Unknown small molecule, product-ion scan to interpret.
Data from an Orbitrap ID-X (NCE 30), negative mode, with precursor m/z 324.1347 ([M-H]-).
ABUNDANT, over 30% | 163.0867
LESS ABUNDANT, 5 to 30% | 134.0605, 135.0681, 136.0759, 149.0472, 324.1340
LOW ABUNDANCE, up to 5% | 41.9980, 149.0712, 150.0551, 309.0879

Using [M-H]-, the arithmetic 324.1347 + 1.0073 gives 325.1420 Da for M.
20 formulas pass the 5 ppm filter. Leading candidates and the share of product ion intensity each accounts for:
C12H20N7O2P +1.1 ppm, 98%
C13H19F4N3O2 +2.0 ppm, 98%
C18H19N3O3 -2.0 ppm, 98%
C9H21FN7O3P -2.4 ppm, 98%
C11H16FN9O2 +2.7 ppm, 98%
Tied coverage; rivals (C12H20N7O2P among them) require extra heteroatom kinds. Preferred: C18H19N3O3, -2.0 ppm, RDBE 11.
Breaking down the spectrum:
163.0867 C9H11N2O-, loss of C9H7NO2
149.0472 C8H7NO2-, loss of C10H11N2O
136.0759 C8H10NO-, loss of C10H8N2O2
135.0681 C8H9NO-, loss of C10H9N2O2
134.0605 C8H8NO-, loss of C10H10N2O2
Substructure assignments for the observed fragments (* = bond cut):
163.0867 *Cn1nc2c(cc1=O)CCCC2
149.0472 *C(=O)Nc1ccc(C(*)=O)cc1
136.0759 *Nc1ccc(C(C)=O)cc1
135.0681 *Nc1ccc(C(C)=O)cc1
Answer: C18H19N3O3, CC(=O)c1ccc(NC(=O)Cn2nc3c(cc2=O)CCCC3)cc1
